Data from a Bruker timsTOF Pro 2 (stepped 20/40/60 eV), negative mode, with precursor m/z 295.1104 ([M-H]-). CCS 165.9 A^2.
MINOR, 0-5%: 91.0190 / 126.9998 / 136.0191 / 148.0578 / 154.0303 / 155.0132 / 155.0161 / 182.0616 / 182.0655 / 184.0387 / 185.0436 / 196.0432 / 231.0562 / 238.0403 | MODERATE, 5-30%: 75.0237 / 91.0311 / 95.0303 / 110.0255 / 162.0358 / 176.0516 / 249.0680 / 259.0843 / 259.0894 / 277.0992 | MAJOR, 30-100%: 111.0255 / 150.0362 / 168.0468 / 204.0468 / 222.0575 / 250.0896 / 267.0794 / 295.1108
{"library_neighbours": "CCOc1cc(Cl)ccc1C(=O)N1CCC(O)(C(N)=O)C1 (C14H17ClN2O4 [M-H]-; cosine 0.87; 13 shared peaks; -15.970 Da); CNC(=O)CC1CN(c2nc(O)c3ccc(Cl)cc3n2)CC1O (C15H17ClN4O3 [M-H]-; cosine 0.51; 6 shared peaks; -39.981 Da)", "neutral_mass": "296.1172", "formula": "C14H17FN2O4", "groups": "amide, alcohol, benzene ring, pyrrolidine, aryl fluoride", "smiles": "CCOc1c(F)cccc1C(=O)N1CCC(O)(C(N)=O)C1"}
